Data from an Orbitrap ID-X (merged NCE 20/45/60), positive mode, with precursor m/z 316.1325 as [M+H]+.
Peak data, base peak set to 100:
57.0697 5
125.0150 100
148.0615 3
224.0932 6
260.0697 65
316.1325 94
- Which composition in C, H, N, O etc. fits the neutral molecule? C16H18ClN5
- Identify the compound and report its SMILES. c1(NC(C)CC)ncnc2c1cnn2Cc1ccc(Cl)cc1
